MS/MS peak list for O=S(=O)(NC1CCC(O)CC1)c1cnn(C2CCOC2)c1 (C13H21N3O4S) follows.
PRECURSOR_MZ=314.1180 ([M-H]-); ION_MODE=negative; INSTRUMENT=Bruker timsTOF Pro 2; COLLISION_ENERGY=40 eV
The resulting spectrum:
s (>30%): 137.071 | m (5-30%): 109.039,105.047 | w (<5%): 270.125,216.043,147.094,244.078
CCS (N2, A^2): 181.4
